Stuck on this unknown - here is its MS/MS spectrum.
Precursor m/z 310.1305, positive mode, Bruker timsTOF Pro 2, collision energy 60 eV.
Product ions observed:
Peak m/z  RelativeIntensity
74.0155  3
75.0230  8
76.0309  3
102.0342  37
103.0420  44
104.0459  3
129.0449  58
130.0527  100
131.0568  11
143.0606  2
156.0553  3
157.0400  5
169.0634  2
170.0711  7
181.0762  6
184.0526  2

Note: [M+H]+ assumed; M = 310.1305 - 1.0073 = 309.1232 Da.
How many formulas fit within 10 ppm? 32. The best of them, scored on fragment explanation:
C13H16FN5O3 -1.6 ppm, 97%
C16H15N5O2 +2.1 ppm, 99%
C13H19N5O2S -8.8 ppm, 98%
C11H13F2N9 -9.6 ppm, 93%
Result: C16H15N5O2 (+2.1 ppm, RDBE 12). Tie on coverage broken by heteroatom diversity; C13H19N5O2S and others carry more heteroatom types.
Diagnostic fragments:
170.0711 C10H8N3+, loss of C6H8N2O2
157.0400 C9H5N2O+, loss of C7H11N3O
156.0553 C9H6N3+, loss of C7H10N2O2
130.0527 C8H6N2+, loss of C8H10N3O2
129.0449 C8H5N2+, loss of C8H11N3O2
Annotation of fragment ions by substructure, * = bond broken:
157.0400 *C(=O)c1ccnc2ccncc12
130.0527 *c1ccnc2ccncc12
129.0449 *c1ccnc2ccncc12
Annotated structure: N-[1-(5-methyl-1,2,4-oxadiazol-3-yl)cyclobutyl]-1,6-naphthyridine-4-carboxamide (C16H15N5O2), Cc1nc(C2(NC(=O)c3ccnc4ccncc34)CCC2)no1
